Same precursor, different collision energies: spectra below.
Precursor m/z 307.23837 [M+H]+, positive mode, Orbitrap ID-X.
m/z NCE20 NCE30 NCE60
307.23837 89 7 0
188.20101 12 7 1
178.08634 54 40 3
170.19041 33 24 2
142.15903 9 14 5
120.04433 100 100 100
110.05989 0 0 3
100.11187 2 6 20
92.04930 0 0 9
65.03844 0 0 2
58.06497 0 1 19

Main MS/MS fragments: 188.20101 C11H26NO+, 178.08634 C10H12NO2+, 170.19041 C11H24N+, 142.15903 C9H20N+, 120.04433 C7H6NO+, 100.11187 C6H14N+. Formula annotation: C18H30N2O2. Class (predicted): Benzenoids > Benzene and substituted derivatives > Benzoic acids and derivatives. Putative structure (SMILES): CCCCN(CCCC)CCCOC(=O)c1ccc(N)cc1. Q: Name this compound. butacaine.
